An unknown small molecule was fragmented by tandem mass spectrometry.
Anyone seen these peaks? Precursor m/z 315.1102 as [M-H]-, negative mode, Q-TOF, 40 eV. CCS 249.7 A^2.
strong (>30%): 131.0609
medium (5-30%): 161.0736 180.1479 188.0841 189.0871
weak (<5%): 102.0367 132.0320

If [M-H]- is correct, the neutral compound is 315.1102 + 1.0073 = 316.1175 Da.
Accurate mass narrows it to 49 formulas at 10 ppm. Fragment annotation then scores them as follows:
C15H16N4O4 +1.0 ppm, 95%
C12H17FN4O5 -2.6 ppm, 95%
C10H17ClN8O2 +3.7 ppm, 95%
Candidate C15H16N4O4 preferred (+1.0 ppm, RDBE 10); candidates such as C12H17FN4O5 achieve the same coverage only with more heteroatom kinds.
Annotated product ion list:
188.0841 C10H10N3O-, loss of C5H5NO3
161.0736 C9H9N2O-, loss of C6H6N2O3
131.0609 C8H7N2-, loss of C7H8N2O4
Which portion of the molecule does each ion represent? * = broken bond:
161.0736 *C(=O)c1nn(C)c2ccccc12
131.0609 *c1nn(C)c2ccccc12
The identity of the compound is Cn1nc(C(=O)N2CCN(C(=O)C(=O)O)CC2)c2ccccc21, formula C15H16N4O4.
